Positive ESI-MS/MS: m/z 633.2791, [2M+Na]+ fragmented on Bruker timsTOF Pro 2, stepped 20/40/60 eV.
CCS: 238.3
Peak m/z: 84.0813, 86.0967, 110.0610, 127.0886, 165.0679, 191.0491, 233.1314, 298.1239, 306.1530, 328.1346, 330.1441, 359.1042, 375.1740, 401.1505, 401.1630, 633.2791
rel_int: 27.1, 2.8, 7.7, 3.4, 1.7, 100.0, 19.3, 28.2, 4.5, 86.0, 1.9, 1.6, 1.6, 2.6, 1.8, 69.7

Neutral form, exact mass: 305.1449. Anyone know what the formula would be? C17H23NO2S. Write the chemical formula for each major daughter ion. 328.1346 C17H23NNaO2S+, 298.1239 C16H21NNaOS+, 84.0813 C5H10N+. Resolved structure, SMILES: O=C(CC1OCCc2ccsc21)NCC1CCCC2CC12.
